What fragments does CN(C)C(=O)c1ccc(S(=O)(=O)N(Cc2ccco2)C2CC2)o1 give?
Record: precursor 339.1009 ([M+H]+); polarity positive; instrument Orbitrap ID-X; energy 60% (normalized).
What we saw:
{53.038, 253} {72.044, 416} {81.033, 1000} {82.065, 726} {95.013, 57} {98.060, 401} {108.044, 54} {126.055, 601}.
